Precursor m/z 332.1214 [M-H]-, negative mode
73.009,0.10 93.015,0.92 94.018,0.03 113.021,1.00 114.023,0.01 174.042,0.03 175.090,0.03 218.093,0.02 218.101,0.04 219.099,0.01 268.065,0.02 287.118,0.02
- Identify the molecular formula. C17H17F2N3O2
- What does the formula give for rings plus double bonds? 10
- Exam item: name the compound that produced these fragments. 3-(2,5-difluorobenzamido)-4-[(dimethylamino)methyl]benzamide
- Connectivity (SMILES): CN(C)Cc1ccc(C(N)=O)cc1NC(=O)c1cc(F)ccc1F
- Instrument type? Bruker timsTOF Pro 2
- CE: 40 eV
- Collision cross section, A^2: 178.8
